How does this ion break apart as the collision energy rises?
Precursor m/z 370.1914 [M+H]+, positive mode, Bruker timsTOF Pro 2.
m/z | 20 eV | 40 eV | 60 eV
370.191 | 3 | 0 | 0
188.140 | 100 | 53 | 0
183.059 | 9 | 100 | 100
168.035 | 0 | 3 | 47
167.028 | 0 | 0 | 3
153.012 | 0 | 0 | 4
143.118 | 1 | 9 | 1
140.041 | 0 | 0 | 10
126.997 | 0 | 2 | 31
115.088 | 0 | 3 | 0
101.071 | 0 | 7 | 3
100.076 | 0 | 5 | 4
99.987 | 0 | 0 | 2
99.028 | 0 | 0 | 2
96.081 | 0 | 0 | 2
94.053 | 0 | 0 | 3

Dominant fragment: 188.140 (C8H18N3O2+) at low energy, 183.059 (C8H11N2OS+) at high energy.
Predicted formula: C16H27N5O3S
Translate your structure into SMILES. CN(CC(N)=O)CC1CN(C(=O)Nc2ncc(C(C)(C)C)s2)CCO1
